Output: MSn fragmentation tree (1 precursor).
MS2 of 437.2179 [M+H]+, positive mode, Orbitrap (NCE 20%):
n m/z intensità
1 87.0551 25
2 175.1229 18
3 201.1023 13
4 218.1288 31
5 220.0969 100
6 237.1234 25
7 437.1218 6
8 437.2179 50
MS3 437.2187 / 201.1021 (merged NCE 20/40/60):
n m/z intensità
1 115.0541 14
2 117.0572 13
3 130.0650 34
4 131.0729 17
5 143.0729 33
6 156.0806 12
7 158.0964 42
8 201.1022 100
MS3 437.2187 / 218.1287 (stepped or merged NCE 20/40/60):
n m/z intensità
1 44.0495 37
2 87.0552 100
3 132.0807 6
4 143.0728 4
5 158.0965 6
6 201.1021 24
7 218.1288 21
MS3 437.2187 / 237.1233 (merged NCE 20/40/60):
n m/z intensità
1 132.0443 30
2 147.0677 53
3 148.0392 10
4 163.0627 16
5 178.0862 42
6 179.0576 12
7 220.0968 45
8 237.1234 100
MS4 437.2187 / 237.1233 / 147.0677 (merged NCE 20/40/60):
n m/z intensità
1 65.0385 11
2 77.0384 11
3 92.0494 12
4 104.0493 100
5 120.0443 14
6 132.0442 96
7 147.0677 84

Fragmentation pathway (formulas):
C24H29N4O4+, minus C12H16N2O3 gives C12H13N2O+
C24H29N4O4+, minus C12H13NO3 gives C12H16N3O+
C24H29N4O4+, minus C12H12N2O gives C12H17N2O3+, minus C3H8NO2 gives C9H9NO+
Formula: C24H28N4O4
Smiles: COc1ccc(N2CC(NC(=O)NCCn3c(C)cc4ccccc43)CC2=O)cc1OC
